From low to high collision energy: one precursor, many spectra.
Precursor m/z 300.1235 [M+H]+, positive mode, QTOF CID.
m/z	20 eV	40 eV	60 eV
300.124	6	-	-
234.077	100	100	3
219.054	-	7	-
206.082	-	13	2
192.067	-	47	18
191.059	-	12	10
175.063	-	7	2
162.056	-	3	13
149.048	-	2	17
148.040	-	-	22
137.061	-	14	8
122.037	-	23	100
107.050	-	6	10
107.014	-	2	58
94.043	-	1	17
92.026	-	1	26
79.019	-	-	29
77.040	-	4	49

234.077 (C12H12NO4+) dominates at low energy and 122.037 (C7H6O2+) at high energy.
- Assigned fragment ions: 234.077 C12H12NO4+; 206.082 C11H12NO3+; 192.067 C10H10NO3+; 191.059 C10H9NO3+; 162.056 C9H8NO2+; 149.048 C8H7NO2+; 148.040 C8H6NO2+; 137.061 C8H9O2+
- Deduce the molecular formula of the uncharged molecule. C17H17NO4
- Tentative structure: COc1cc(OC)cc(N2C(=O)C3C4C=CC(C4)C3C2=O)c1
- Proposed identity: 4-(3,5-dimethoxyphenyl)-4-azatricyclo[5.2.1.0,2,6]dec-8-ene-3,5-dione
